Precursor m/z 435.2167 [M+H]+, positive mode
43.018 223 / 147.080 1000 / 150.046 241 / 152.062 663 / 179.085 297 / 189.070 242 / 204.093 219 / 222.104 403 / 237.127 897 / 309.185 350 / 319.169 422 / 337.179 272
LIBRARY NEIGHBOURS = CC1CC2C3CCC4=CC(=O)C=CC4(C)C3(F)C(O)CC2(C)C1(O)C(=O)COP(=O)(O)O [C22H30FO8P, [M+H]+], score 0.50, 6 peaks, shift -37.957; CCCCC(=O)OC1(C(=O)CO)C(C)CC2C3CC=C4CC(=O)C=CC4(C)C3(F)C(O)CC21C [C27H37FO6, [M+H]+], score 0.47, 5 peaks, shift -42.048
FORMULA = C24H31FO6
PRECURSOR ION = C24H32FO6+
FRAGMENTS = 337.179 C22H25O3+; 319.169 C22H23O2+; 309.185 C21H25O2+; 237.127 C17H17O+; 222.104 C16H14O+; 152.062 C12H8+; 150.046 C12H6+; 147.080 C10H11O+
RDBE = 9
SMILES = C(OC(C)=O)C(=O)C1(O)C(C)CC2C3CCC4=CC(=O)C=CC4(C)C3(F)C(O)CC21C
NAME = Dexamethasone acetate
INSTRUMENT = Orbitrap ID-X, MSn scans merged into one pseudo-MS2
COLLISION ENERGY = merged NCE 15/20/40/60
